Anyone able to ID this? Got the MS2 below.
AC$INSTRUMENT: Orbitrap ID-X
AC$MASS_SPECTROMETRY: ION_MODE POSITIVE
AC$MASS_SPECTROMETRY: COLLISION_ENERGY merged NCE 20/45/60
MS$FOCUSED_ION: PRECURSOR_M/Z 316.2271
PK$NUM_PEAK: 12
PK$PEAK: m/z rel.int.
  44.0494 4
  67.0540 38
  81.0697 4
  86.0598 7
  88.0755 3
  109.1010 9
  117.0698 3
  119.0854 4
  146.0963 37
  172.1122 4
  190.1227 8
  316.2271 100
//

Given [M+H]+, one obtains M = 316.2271 - 1.0073 = 315.2198 Da.
Even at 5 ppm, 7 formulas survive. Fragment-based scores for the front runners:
C20H29NO2 0.0 ppm, 100%
C13H29N7S -2.2 ppm, 48%
C15H30ClN5 +2.7 ppm, 52%
C17H30FNO3 -3.6 ppm, 54%
C13H26FN7O +4.9 ppm, 57%
Consensus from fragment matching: C20H29NO2 (0.0 ppm error, RDBE 7).
How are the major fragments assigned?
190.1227 C12H16NO+, loss of C8H14O
172.1122 C12H14N+, loss of C8H16O2
146.0963 C10H12N+, loss of C10H18O2
119.0854 C9H11+, loss of C11H19NO2
109.1010 C8H13+, loss of C12H17NO2
86.0598 C4H8NO+, loss of C16H22O
81.0697 C6H9+, loss of C14H21NO2
67.0540 C5H7+, loss of C15H23NO2
44.0494 C2H6N+, loss of C18H24O2
Which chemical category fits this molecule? Tetrahydroisoquinolines
What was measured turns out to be OC(COCC1CC2CCC1C2)CN1CCc2ccccc2C1, i.e. C20H29NO2.
